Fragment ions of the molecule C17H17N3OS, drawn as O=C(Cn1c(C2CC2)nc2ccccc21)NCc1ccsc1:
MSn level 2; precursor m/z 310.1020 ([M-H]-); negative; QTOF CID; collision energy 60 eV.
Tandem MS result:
ms2:
  169.0779: 100  # C11H9N2-
  167.0618: 11  # C11H7N2-
  157.0771: 27  # C10H9N2-
  156.0662: 4
  154.0537: 96  # C10H6N2-
  141.0466: 15  # C9H5N2-
  131.0604: 4  # C8H7N2-
  130.0537: 6  # C8H6N2-
  117.0458: 10  # C7H5N2-
Ion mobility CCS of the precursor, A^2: 177.2
